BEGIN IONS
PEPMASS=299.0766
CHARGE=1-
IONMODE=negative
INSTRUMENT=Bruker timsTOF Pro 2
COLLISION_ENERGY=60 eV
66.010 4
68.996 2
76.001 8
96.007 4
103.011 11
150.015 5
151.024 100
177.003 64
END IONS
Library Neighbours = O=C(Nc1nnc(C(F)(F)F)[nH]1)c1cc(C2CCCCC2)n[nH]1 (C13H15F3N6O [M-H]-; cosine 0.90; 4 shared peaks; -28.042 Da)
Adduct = [M-H]-
Candidate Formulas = C12H11F3N4O2 (+1.6 ppm), C11H15F3O6 (+6.0 ppm), C12H20ClF2O2P (-6.2 ppm), C12H23Cl2O2P (+8.7 ppm); 49 CHNOPSFCl formulas within 10 ppm
Formula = C12H11F3N4O2
Rdbe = 8
Smiles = COC(C(=O)Nc1nnc(C(F)(F)F)[nH]1)c1ccccc1
